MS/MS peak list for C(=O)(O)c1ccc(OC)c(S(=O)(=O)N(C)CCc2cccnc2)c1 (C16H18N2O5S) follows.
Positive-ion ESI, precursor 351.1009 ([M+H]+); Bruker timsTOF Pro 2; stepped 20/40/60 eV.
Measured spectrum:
big peaks (> 30 %) at m/z 106.0655	351.1015.
mid-size peaks (5–30 %) at m/z 77.0386	78.0338	79.0544	93.0576	120.0811	121.0289	167.0345	215.0014	258.0431	333.0904.
small peaks (≤ 5 %) at m/z 65.0387	93.0340	95.0496	123.0439	135.0921	149.0332	151.0392	216.9993.
